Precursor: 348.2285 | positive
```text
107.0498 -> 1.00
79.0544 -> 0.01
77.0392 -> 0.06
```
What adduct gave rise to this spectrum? [M+H]+. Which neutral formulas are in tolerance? C19H29N3O3 (+1.0 ppm), C16H30FN3O4 (-2.3 ppm), C14H30ClN7O (+3.4 ppm), C17H26FN7 (-6.2 ppm), C16H33N3O3S (-8.8 ppm); 18 CHNOPSFCl formulas within 10 ppm. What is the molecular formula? C19H29N3O3. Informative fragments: 107.0498 = hydroxybenzyl, 77.0392 = phenyl. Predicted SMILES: CC(C)C(=O)N1CCC(NCc2ccc(OCC(N)=O)cc2)C(C)C1. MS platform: Bruker timsTOF Pro 2. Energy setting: 60 eV. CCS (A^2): 186.2.
